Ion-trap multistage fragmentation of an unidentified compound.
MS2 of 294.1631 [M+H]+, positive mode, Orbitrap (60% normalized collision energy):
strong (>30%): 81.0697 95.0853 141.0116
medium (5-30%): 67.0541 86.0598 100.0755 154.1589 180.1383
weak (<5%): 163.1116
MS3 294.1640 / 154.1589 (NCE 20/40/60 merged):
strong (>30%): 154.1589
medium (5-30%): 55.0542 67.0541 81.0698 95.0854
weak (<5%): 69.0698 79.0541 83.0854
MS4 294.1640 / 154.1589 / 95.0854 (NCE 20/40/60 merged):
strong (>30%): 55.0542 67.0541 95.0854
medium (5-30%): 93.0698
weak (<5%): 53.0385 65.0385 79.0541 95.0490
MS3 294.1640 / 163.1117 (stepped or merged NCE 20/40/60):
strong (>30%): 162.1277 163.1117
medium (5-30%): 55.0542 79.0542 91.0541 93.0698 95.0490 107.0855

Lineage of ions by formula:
C15H24N3OS+, minus C5H4N2OS gives C10H20N+, minus C3H9N gives C7H11+
C15H24N3OS+, minus C4H9N3S gives C11H15O+
- Neutral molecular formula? C15H23N3OS
- Proposed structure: Cc1csc(NC(=O)N2CCCC3(CCCCC3)C2)n1
